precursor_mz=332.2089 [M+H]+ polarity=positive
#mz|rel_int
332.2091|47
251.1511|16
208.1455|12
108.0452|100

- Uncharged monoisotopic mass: 331.2008
- Based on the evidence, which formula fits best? C17H25N5O2
- Does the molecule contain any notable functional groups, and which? amide
- Proposed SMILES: Cn1ccc(C(=O)NC2CCCCC2Cc2nn(C)c(=O)n2C)c1
- MS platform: Bruker timsTOF Pro 2
- Collision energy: 20 eV
- CCS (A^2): 183.5
